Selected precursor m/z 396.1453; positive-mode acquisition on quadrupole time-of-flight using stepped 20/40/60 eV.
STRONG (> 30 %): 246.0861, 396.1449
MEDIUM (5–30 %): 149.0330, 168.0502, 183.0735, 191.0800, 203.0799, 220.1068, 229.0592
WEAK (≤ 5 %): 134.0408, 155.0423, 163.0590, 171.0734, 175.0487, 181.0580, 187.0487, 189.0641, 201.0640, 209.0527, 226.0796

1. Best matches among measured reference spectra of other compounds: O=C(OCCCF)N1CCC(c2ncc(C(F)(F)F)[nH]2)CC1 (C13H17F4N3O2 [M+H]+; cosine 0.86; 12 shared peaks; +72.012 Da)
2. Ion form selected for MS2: [M+H]+
3. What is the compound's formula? C18H17F4N5O
4. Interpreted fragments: 246.0861 C10H11F3N3O+, 229.0592 C10H8F3N2O+, 201.0640 C9H8F3N2+
5. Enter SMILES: N#Cc1ccc(CNC(=O)N2CCCC(c3ncc(C(F)(F)F)[nH]3)C2)cc1F
